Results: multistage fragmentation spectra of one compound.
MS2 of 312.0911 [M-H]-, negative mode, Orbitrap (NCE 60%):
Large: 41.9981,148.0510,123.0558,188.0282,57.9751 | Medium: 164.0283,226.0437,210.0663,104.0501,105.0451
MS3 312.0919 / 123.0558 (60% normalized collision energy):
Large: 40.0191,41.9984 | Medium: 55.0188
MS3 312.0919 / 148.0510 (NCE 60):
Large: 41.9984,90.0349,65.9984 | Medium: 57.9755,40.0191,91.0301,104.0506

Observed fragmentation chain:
C15H14N5OS-, minus C9H7N3S gives C6H7N2O-
C15H14N5OS-, minus C8H8N2S gives C7H6N3O-
Q: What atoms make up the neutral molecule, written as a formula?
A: C15H15N5OS
Q: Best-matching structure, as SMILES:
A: Cc1nc2c(c(=O)[nH]1)CN(c1ncnc3sc(C)c(C)c13)C2
